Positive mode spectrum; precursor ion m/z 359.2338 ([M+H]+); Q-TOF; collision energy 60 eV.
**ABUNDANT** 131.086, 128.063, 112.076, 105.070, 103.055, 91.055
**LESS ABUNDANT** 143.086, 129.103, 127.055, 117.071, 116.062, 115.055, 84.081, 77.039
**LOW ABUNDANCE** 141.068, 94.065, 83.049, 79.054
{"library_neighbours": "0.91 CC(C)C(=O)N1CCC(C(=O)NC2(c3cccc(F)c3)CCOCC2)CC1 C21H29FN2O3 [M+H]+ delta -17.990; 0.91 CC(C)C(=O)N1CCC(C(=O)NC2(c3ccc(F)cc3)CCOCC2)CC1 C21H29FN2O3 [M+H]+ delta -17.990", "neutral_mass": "358.2256", "formula": "C21H30N2O3", "fragments": "131.086 C10H11+; 112.076 C6H10NO+; 91.055 C7H7+", "smiles": "C1CC(NC(=O)C2CCN(C(=O)C(C)C)CC2)(c2ccccc2)CCO1", "name": "1-(2-methylpropanoyl)-N-(4-phenyloxan-4-yl)piperidine-4-carboxamide"}
